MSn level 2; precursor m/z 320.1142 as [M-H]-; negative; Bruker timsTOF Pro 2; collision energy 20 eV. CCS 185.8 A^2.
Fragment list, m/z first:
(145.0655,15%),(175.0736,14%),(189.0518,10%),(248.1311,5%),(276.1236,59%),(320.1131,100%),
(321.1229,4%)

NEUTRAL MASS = 321.1212
PRECURSOR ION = C16H18NO6-
FRAGMENTS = 276.1236 C15H18NO4-; 145.0655 C10H9O-
NEUTRAL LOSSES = CO2 (carbon dioxide) to 276.1236
FORMULA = C16H19NO6
RDBE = 8
GROUPS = carboxylic acid; lactam; methoxy; benzene ring
SMILES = COCCN1C(=O)CCC(C(=O)O)C1c1cccc2c1OCO2
